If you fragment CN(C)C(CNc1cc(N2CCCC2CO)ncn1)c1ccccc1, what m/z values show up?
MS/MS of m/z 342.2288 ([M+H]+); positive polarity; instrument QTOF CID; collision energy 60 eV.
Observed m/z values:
HIGH, > 30 %: 134.059 / 107.048
MID, 5–30 %: 237.114 [C14H13N4+] / 169.076 / 103.055 [C8H7+] / 120.081 [C8H10N+] / 297.171 [C17H21N4O+] / 238.121 / 265.145 [C16H17N4+] / 142.066 / 161.082 [C8H9N4+] / 211.107 / 162.090 / 225.114 [C13H13N4+] / 91.054 [C7H7+] / 115.054 [C9H7+] / 197.094 / 147.066 [C7H7N4+] / 84.081 [C5H10N+] / 135.079
Ion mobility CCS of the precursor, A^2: 188.6
